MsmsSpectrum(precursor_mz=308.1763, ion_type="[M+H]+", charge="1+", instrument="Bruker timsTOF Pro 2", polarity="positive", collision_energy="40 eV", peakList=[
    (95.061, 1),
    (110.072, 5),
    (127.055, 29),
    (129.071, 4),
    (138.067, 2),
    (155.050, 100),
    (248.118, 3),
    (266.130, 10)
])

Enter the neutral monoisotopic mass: 307.1685
Determine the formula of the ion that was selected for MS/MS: C19H22N3O+
For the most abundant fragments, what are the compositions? 266.130 C16H16N3O+; 155.050 C11H7O+; 129.071 C10H9+; 127.055 C10H7+; 110.072 C5H8N3+
Annotation, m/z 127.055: C10H7+
Which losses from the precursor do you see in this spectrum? C3H6 (propene) to 266.130
Determine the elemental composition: C19H21N3O
Equivalents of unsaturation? 11
Substructures: amide; benzene ring; pyrazole
Assigned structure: Cc1nn(C(C)C)c(C)c1NC(=O)c1cccc2ccccc12
